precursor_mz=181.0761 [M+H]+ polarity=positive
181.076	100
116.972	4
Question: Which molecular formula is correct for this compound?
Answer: C12H8N2
Question: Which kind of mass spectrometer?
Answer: Orbitrap ID-X
Question: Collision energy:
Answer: NCE 20%
